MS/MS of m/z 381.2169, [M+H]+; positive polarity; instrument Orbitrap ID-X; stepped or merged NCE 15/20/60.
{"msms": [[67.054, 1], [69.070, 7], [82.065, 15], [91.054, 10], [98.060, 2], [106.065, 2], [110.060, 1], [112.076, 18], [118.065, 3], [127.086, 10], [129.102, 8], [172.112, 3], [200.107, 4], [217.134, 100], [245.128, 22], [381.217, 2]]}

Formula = C23H28N2O3
Rdbe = 11
Smiles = c1ccccc1C(Oc1cccc(C(C)C)c1)C(=O)N1CCC(C(N)=O)CC1
